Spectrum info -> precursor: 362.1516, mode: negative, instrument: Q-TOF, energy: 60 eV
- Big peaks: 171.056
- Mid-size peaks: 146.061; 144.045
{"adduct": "[M-H]-", "neutral_mass": "363.1583", "precursor_ion": "C21H20N3O3-", "fragments": "171.056 C10H7N2O-; 146.061 C9H8NO-; 144.045 C9H6NO-", "formula": "C21H21N3O3", "rdbe": "13", "groups": "amide; methoxy; benzene ring; pyrimidine", "smiles": "COc1ccc2c(c1)CN(C(=O)CCc1nc3ccccc3c(=O)[nH]1)CC2"}
